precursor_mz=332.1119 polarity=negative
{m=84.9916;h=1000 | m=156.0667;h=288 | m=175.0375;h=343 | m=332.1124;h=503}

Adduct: [M-H]-
Candidate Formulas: C15H18F3NO4 (+1.2 ppm), C10H22ClF2N5OS (-3.0 ppm), C13H23N3O3S2 (+3.3 ppm), C16H19F4NS (+5.2 ppm); 62 CHNOPSFCl formulas within 10 ppm
Formula: C15H18F3NO4
Fragments: 175.0375 C8H6F3O-, 156.0667 C7H10NO3-, 84.9916 CF3O-
Smiles: O=C(Cc1ccc(OC(F)(F)F)cc1)NCC1(O)CCOCC1
Name: N-[(4-hydroxyoxan-4-yl)methyl]-2-[4-(trifluoromethoxy)phenyl]acetamide
Instrument: Bruker timsTOF Pro 2
Collision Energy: 20/40/60 eV combined
Ccs: 175.5
